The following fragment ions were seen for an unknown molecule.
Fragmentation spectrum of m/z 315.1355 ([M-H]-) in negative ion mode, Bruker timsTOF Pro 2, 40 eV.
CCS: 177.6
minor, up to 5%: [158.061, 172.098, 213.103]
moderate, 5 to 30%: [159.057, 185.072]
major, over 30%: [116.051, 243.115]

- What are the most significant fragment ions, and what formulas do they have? 243.115 C14H15N2O2-; 185.072 C11H9N2O-; 172.098 C8H14NO3-; 159.057 C9H7N2O-; 116.051 C8H6N-
- What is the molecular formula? C17H20N2O4
- Substructures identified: carboxylic acid; amide; benzene ring; indole
- Write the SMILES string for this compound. O=C(O)CCN(C(=O)c1ccc2[nH]ccc2c1)C1CCOCC1
